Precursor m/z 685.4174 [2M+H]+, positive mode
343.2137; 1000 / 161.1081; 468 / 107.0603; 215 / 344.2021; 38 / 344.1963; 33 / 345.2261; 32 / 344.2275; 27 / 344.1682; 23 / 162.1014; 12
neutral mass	342.2056
formula	C19H26N4O2
precursor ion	C38H53N8O4+
fragments	343.2137 C19H27N4O2+; 161.1081 C10H13N2+; 107.0603 C6H7N2+
smiles	CN(C(=O)c1cc(C(C)(C)C)on1)C1CCN(c2ccccn2)CC1
instrument	Bruker timsTOF Pro 2
collision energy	stepped 20/40/60 eV
ccs	271.8
